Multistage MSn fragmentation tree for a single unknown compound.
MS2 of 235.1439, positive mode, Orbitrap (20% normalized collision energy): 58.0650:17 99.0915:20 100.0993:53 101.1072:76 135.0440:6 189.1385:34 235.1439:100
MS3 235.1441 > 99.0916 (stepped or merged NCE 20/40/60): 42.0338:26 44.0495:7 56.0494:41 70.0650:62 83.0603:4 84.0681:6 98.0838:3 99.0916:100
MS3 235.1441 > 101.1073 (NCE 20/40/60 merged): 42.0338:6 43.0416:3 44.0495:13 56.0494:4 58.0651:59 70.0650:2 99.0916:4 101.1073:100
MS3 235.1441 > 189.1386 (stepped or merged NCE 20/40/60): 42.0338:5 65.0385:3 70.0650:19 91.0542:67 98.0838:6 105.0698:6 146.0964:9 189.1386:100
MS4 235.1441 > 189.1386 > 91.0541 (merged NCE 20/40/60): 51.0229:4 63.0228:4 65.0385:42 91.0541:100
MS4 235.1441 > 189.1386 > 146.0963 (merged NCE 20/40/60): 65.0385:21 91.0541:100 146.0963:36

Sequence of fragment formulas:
C13H19N2O2+ -(C8H8O2)-> C5H11N2+
C13H19N2O2+ -(C8H6O2)-> C5H13N2+
C13H19N2O2+ -(CH2O2)-> C12H17N2+ -(C5H10N2)-> C7H7+
C13H19N2O2+ -(CH2O2)-> C12H17N2+ -(C2H5N)-> C10H12N+
- What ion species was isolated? [M+H]+
- Molecular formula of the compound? C13H18N2O2
- What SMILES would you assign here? CN1CCN(C(C(=O)O)c2ccccc2)CC1
